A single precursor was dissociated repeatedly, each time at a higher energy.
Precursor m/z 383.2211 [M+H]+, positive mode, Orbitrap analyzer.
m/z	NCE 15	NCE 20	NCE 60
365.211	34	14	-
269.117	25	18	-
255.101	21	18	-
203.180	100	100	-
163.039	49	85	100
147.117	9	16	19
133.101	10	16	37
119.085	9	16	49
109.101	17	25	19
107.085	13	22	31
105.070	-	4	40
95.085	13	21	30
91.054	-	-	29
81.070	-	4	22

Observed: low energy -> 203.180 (C15H23+) base peak; high energy -> 163.039 (C9H7O3+) base peak.
- Which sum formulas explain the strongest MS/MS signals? 365.211 C24H29O3+, 269.117 C17H17O3+, 255.101 C16H15O3+, 203.180 C15H23+, 163.039 C9H7O3+, 147.117 C11H15+, 133.101 C10H13+, 119.085 C9H11+
- Molecular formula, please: C24H30O4
- What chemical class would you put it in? Phenylpropanoids and polyketides / Coumarins and derivatives
- NP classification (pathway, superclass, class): Shikimates and Phenylpropanoids > Coumarins > Simple coumarins
- Structural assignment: CC1=CCC2C(C)(C)C(O)CCC2(C)C1COc1ccc2ccc(=O)oc2c1
- What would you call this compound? (3'alpha,5'alpha,9'xi,10'beta)-O-(3-Hydroxy-7-drimen-11-yl)umbelliferone
- Which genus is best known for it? Ferula
